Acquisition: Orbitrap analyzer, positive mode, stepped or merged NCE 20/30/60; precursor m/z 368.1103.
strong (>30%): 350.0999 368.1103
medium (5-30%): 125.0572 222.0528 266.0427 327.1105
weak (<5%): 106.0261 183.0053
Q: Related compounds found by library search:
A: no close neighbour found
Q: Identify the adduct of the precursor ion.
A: [M+Na]+
Q: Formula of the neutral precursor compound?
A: C18H19NO6
Q: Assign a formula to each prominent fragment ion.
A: 350.0999 C18H17NNaO5+, 222.0528 C12H9NNaO2+, 125.0572 C5H10NaO2+
Q: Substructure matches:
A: ester, ketone, alcohol, benzene ring
Q: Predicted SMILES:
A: O=C1c2ccccc2C2(O)NC(C)=C(C(=O)OCC3CCCO3)C12O
